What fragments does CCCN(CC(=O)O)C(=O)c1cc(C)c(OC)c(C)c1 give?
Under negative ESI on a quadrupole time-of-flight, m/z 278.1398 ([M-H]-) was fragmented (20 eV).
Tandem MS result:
strong (>30%): 217.111 [C13H15NO2-] 232.134 [C14H18NO2-] 278.140 [C15H20NO4-] 176.072 [C10H10NO2-] 135.082 [C9H11O-]
medium (5-30%): 219.126 [C13H17NO2-] 201.116 [C13H15NO-] 190.124 [C12H16NO-] 192.102 [C11H14NO2-] 234.149 [C14H20NO2-]
weak (<5%): 189.079 [C11H11NO2-] 204.103 [C12H14NO2-] 174.057 [C10H8NO2-] 216.140 [C14H18NO-]
